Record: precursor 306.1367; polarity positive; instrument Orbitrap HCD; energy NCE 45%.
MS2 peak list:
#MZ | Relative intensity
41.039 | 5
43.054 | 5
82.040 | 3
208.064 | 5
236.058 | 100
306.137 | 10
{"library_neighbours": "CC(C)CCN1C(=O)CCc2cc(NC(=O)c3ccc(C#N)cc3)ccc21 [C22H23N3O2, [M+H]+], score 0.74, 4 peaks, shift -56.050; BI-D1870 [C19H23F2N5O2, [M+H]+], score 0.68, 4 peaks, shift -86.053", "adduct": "[M+H]+", "formula": "C16H20ClN3O", "precursor_ion": "C16H21ClN3O+", "fragments": "236.058 C11H11ClN3O+; 208.064 C10H11ClN3+; 82.040 C3H4N3+; 43.054 C3H7+; 41.039 C3H5+", "groups": "benzene ring, aryl chloride", "smiles": "Cc1c(Cl)cccc1-n1ccnc(NCCC(C)C)c1=O"}
